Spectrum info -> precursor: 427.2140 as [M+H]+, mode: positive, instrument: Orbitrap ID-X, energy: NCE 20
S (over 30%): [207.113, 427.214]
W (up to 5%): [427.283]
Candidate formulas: C23H27FN4O3 (0.0 ppm), C22H35Cl2F3 (-0.2 ppm), C18H30F4N4OS (-2.2 ppm), C15H34N6O4S2 (-3.7 ppm), C21H32FN2O4P (-3.9 ppm); 57 CHNOPSFCl formulas within 5 ppm
Elemental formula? C23H27FN4O3
Formula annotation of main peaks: 207.113 C11H15N2O2+
Which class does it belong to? Organoheterocyclic compounds > Pyridopyrimidines
Report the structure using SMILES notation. Cc1nc2n(c(=O)c1CCN1CCC(c3noc4cc(F)ccc34)CC1)CCCC2O
Compound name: Paliperidone
